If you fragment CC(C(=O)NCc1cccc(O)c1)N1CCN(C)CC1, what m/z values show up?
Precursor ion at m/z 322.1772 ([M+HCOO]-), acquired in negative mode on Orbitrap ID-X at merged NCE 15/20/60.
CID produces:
strong (>30%): 276.1717 [C15H22N3O2-] 44.9978
medium (5-30%): 170.1293 [C8H16N3O-] 120.0450 [C7H6NO-] 41.9981 [CNO-] 70.0293 [C3H4NO-]
weak (<5%): 176.0711 [C10H10NO2-] 106.0419 122.0607 [C7H8NO-] 93.0340 [C6H5O-]
